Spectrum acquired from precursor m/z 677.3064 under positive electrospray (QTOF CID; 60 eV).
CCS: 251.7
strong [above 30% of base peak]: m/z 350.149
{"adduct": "[2M+Na]+", "neutral_mass": "327.1583", "formula": "C18H21N3O3"}
